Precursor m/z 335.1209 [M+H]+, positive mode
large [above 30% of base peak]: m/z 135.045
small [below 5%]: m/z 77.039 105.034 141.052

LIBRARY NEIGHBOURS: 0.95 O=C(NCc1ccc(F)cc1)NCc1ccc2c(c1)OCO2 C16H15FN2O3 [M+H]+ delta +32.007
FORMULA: C17H16F2N2O3
FRAGMENTS: 141.052 C8H7F2+
RDBE: 10
GROUPS: urea; benzene ring; aryl fluoride
SMILES: CC(NC(=O)NCc1ccc2c(c1)OCO2)c1ccc(F)c(F)c1
INSTRUMENT: Bruker timsTOF Pro 2
COLLISION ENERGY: 40 eV
CCS: 174.0
